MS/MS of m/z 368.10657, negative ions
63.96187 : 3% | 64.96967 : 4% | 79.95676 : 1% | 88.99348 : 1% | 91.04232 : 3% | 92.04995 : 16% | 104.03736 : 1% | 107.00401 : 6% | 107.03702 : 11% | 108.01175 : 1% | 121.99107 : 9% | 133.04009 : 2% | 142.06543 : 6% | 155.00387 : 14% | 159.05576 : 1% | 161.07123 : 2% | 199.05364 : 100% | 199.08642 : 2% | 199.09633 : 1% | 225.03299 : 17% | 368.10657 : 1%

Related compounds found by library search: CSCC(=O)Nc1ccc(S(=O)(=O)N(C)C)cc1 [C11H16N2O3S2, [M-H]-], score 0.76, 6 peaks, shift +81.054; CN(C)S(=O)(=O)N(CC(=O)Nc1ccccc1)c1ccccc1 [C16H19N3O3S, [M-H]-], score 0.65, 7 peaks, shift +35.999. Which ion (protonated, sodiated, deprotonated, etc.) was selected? [M-H]-. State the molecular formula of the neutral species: C19H19N3O3S. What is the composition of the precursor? C19H18N3O3S-. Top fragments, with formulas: 225.03299 C9H9N2O3S-, 199.05364 C8H11N2O2S-, 155.00387 C6H5NO2S-, 107.00401 C2H5NO2S-, 92.04995 C6H6N-, 91.04232 C6H5N-, 64.96967 HO2S-, 63.96187 O2S-. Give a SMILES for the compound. CCNS(=O)(=O)c1ccc(NC(=O)Nc2cccc3ccccc23)cc1. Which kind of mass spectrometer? Orbitrap ID-X. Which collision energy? stepped or merged NCE 15/20/60.
